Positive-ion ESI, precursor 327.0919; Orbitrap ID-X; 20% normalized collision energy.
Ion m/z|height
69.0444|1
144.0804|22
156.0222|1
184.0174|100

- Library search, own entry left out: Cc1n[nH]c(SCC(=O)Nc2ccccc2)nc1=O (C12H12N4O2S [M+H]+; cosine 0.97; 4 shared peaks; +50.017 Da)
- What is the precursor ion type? [M+H]+
- Formula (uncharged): C16H14N4O2S
- Determine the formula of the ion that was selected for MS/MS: C16H15N4O2S+
- What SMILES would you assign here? O=C(CSc1nc(=O)c(C)n[nH]1)Nc1ccc2ccccc2c1
